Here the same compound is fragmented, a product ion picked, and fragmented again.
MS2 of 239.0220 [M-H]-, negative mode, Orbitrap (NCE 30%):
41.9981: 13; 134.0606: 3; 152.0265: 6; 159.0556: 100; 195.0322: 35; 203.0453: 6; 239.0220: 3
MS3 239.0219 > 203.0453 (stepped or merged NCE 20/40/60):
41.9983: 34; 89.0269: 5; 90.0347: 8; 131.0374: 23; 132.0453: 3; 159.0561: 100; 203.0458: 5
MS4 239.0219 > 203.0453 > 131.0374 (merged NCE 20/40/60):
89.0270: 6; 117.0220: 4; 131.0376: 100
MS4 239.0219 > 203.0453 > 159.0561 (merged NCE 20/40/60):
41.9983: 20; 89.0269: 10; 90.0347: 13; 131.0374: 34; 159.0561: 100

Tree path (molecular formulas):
C10H8ClN2O3- -(ClH)-> C10H7N2O3- -(C2H2NO2)-> C8H5NO-
C10H8ClN2O3- -(ClH)-> C10H7N2O3- -(CO2)-> C9H7N2O-
Which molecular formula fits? C10H9ClN2O3. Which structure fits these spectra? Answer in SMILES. c1(C(=O)O)ccc(Cl)c(N2CCNC2=O)c1. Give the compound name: 4-chloro-3-(2-oxoimidazolidin-1-yl)benzoic acid.
